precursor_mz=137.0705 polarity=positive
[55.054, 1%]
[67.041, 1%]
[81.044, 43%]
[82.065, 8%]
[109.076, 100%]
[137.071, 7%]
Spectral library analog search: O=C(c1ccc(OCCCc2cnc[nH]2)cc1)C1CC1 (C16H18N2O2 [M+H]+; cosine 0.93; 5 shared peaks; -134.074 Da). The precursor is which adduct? [M+H-H2O]+. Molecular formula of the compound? C7H10N2O2. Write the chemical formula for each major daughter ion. 109.076 C6H9N2+, 81.044 C4H5N2+. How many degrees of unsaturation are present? 4. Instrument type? Orbitrap ID-X. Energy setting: NCE 30%.
